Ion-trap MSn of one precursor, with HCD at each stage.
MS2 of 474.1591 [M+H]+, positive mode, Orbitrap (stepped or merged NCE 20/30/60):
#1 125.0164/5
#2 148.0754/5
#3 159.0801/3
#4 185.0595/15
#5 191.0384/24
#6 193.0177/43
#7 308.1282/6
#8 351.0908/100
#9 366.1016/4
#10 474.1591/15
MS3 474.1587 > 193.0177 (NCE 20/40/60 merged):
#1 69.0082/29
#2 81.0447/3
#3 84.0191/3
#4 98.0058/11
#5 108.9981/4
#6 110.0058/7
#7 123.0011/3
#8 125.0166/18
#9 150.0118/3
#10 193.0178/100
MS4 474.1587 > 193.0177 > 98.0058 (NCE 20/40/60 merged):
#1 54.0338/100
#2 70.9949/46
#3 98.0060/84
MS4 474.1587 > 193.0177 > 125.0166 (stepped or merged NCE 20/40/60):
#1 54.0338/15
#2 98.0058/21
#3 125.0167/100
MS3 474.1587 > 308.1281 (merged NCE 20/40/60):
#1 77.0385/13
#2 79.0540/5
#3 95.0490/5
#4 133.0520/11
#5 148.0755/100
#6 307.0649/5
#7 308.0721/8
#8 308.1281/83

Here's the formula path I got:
C25H24N5O3S+ -(C6H6N4S)-> C19H18NO3+
1. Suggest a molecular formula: C25H23N5O3S
2. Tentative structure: c1(-c2cccs2)nc2n(n1)C(c1ccccc1OC)C(C(=O)Nc1ccc(OC)cc1)=C(C)N2
